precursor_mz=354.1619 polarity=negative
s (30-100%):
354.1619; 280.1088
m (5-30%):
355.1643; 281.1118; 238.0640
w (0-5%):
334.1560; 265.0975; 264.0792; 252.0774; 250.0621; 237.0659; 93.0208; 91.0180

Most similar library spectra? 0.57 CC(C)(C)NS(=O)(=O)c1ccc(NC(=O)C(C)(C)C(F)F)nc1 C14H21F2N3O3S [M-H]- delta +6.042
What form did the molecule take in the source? [M-H]-
Which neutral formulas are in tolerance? C20H22FN3O2 (-1.2 ppm), C13H19F2N9O (+3.1 ppm), C13H27FN3O5P (+5.5 ppm), C16H18FN9 (+6.4 ppm); 44 CHNOPSFCl formulas within 10 ppm
Which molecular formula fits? C20H22FN3O2
Deduced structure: O(c1cc(C(=O)Nc2c(F)cccc2N2CCCC2)ccn1)C1CCC1
Instrument: Bruker timsTOF Pro 2
CE: 20/40/60 eV combined
CCS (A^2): 192.8
